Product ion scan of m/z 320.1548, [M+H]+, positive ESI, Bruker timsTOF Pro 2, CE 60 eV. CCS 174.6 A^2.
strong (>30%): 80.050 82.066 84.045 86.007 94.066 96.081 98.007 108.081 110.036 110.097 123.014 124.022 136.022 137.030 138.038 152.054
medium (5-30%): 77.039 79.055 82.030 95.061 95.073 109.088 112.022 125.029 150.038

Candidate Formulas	C12H22FN5O2S (-0.9 ppm), C15H21N5OS (+2.6 ppm), C14H23ClFN3O2 (+3.9 ppm), C7H17F4N9O (-5.3 ppm); 31 CHNOPSFCl formulas within 10 ppm
Formula	C15H21N5OS
Fragments	94.066 C6H8N+, 84.045 C4H6NO+, 82.066 C5H8N+
Groups	amide, piperidine, thiazole
Smiles	Cc1c(C(=O)N2CCC(c3nccs3)CC2)nnn1C(C)C
